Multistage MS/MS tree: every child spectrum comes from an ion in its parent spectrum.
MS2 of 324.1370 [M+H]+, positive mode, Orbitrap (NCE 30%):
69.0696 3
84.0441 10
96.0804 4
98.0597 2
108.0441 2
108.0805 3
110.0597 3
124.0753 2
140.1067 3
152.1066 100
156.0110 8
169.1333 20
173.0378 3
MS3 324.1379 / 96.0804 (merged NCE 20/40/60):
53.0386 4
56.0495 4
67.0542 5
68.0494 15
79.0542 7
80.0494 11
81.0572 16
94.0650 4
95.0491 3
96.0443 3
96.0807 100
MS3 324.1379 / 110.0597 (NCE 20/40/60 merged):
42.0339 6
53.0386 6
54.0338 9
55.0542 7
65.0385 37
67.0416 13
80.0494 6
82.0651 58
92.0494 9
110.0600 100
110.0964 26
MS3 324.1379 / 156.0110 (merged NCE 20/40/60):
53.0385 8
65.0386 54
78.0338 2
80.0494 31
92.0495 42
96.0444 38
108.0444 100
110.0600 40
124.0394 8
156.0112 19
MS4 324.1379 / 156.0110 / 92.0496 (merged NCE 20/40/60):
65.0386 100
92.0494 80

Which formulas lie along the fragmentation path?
C15H22N3O3S+, minus C9H12N2O3S gives C6H10N+
C15H22N3O3S+, minus C9H14N2O2S gives C6H8NO+
C15H22N3O3S+, minus C9H16N2O gives C6H6NO2S+, minus O2S gives C6H6N+
Question: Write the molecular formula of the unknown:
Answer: C15H21N3O3S
Question: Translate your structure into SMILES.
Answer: O=C(NS(=O)(=O)Cc1ccccn1)C1CC1C1CCNCC1
